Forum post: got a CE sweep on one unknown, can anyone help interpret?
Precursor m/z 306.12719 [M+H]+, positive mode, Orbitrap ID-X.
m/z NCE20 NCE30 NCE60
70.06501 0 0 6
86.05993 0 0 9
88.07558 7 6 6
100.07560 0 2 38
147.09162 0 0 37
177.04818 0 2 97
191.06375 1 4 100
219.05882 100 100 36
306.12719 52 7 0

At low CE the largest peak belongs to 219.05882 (C11H11N2OS+); by high CE, 191.06375 (C10H11N2S+) is largest.
{"fragments": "219.05882 C11H11N2OS+; 191.06375 C10H11N2S+; 177.04818 C9H9N2S+; 147.09162 C9H11N2+; 100.07560 C5H10NO+", "formula": "C15H19N3O2S", "smiles": "c1cc(C)c(C)c2nc(SCC(=O)N3CCOCC3)[nH]c12", "name": "2-(4,5-Dimethyl-1H-benzoimidazol-2-ylsulfanyl)-1-morpholin-4-yl-ethanone"}
